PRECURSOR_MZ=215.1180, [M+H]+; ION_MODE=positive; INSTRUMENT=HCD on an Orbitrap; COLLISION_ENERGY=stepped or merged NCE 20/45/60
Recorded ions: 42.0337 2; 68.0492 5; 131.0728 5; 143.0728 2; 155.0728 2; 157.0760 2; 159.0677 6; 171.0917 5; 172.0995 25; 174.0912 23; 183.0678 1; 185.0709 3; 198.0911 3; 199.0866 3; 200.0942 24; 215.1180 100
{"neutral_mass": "214.1106", "precursor_ion": "C13H15N2O+", "fragments": "200.0942 C12H12N2O+, 174.0912 C11H12NO+, 172.0995 C11H12N2+, 159.0677 C10H9NO+, 131.0728 C9H9N+", "formula": "C13H14N2O", "rdbe": "8", "smiles": "COc1ccc2c3c([nH]c2c1)C(C)=NCC3", "name": "harmaline", "main_genus": "Peganum"}
